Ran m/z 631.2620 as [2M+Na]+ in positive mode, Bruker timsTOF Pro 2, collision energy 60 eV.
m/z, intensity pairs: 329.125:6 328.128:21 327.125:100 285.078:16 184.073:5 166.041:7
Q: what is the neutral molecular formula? C15H20N4OS. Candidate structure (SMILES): Cc1ccccc1NC(=O)CCSc1nncn1C(C)C. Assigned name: N-(2-methylphenyl)-3-{[4-(propan-2-yl)-4H-1,2,4-triazol-3-yl]sulfanyl}propanamide.
